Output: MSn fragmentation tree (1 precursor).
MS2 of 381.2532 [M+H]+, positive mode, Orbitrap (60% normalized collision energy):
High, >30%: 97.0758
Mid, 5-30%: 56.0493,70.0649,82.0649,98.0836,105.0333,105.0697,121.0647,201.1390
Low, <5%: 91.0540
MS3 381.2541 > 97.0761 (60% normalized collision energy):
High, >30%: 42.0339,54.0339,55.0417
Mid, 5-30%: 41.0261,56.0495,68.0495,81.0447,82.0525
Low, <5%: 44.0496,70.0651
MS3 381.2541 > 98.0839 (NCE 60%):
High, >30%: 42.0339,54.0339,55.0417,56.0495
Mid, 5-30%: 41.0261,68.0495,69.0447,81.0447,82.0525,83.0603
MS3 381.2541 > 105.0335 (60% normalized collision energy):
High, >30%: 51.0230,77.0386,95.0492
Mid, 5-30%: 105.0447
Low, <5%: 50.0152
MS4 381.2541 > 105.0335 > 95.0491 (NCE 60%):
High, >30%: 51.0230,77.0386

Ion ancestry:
C24H33N2O2+ -(C19H24O2)-> C5H9N2+
C24H33N2O2+ -(C19H23O2)-> C5H10N2+
C24H33N2O2+ -(C17H28N2O)-> C7H5O+
{"formula": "C24H32N2O2", "class": "Carbonyl compounds", "smiles": "CCOC(CN1CCN(CC(C)C(=O)c2ccccc2)CC1)c1ccccc1", "name": "Eprazinone"}
